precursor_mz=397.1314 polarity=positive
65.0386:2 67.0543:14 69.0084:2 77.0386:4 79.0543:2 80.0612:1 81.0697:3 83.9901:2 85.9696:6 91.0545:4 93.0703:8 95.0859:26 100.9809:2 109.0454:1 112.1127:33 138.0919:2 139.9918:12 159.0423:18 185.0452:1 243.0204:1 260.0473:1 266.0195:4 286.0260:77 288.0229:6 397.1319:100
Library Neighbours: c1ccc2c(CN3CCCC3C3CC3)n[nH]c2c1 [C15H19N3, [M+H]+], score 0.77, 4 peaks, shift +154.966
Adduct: [M+H]+
Candidate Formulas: C18H19F3N4OS (+2.4 ppm), C9H23Cl2FN8O4 (+9.6 ppm), C11H25N8O2PS2 (-9.7 ppm); 172 CHNOPSFCl formulas within 10 ppm
Formula: C18H19F3N4OS
Diagnostic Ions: 91.0545 = benzyl/tropylium, 77.0386 = phenyl
Groups: urea; benzene ring; trifluoromethyl
Smiles: O=C(Nc1nnc(Cc2ccc(C(F)(F)F)cc2)s1)N1CC(CC2CC2)C1
Instrument: Bruker timsTOF Pro 2
Collision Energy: 20/40/60 eV combined
Ccs: 201.8
